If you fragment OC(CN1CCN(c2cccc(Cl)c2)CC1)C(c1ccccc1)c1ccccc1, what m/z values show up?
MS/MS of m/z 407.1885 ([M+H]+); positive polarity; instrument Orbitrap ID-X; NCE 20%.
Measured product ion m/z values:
167.085 (20)
209.084 (42)
407.188 (100)
